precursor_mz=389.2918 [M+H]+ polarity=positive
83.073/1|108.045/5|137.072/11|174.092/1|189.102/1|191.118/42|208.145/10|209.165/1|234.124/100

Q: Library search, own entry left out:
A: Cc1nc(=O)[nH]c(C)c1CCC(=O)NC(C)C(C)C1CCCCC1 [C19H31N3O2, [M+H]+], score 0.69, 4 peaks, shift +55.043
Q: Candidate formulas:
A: C22H36N4O2 (+1.8 ppm), C12H34F2N10O2 (+2.8 ppm), C21H40O6 (+5.2 ppm), C19H40N4O2S (-6.9 ppm), C19H37F5N2 (-8.2 ppm); 18 CHNOPSFCl formulas within 10 ppm
Q: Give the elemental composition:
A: C22H36N4O2
Q: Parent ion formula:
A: C22H37N4O2+
Q: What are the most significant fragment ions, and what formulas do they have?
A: 234.124 C12H16N3O2+; 191.118 C11H15N2O+; 137.072 C7H9N2O+
Q: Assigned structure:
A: CC(C)(C)Oc1cccc(CN2CCC(NC(=O)NC3CCCCC3)CC2)n1
Q: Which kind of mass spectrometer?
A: Bruker timsTOF Pro 2
Q: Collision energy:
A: 40 eV
Q: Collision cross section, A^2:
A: 202.3
